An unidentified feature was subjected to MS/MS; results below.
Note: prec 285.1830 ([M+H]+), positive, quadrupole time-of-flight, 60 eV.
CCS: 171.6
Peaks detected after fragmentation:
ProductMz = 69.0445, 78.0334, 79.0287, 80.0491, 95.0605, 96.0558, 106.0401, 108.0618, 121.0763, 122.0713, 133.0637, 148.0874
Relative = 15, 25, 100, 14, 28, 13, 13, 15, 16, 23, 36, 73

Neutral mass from [M+H]+: 285.1830 - 1.0073 = 284.1757 Da.
The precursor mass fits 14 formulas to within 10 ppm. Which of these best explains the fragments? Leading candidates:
C12H21FN6O -1.3 ppm, 96%
C15H20N6 +2.7 ppm, 96%
C14H25ClN4 -3.7 ppm, 63%
C12H24N6S -9.1 ppm, 96%
Rather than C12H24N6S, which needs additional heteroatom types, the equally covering C15H20N6 is selected (+2.7 ppm, RDBE 9).
Annotated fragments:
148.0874 C8H10N3+, loss of C7H11N3
133.0637 C7H7N3+, loss of C8H14N3
122.0713 C6H8N3+, loss of C9H13N3
121.0763 C7H9N2+, loss of C8H12N4
106.0401 C5H4N3+, loss of C10H17N3
96.0558 C4H6N3+, loss of C11H15N3
79.0287 C4H3N2+, loss of C11H18N4
Interpreted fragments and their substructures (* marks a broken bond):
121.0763 *c1ccnc(C(C)C)n1
96.0558 *N(*)c1ncccn1
79.0287 *c1ncccn1
It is 2-(propan-2-yl)-4-[4-(pyrimidin-2-yl)piperazin-1-yl]pyrimidine, C15H20N6; SMILES string CC(C)c1nccc(N2CCN(c3ncccn3)CC2)n1.
